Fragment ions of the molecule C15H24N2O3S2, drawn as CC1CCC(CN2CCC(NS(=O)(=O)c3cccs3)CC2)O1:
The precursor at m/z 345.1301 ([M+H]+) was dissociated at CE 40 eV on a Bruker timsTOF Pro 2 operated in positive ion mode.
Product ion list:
#m/e,I(rel),Annotation
81.071,17,C6H9+
84.082,5,C5H10N+
98.097,9,C6H12N+
99.081,5,C6H11O+
122.097,6,C8H12N+
124.113,100,C8H14N+
182.155,44,C11H20NO+
345.130,9,C15H25N2O3S2+
CCS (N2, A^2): 177.6
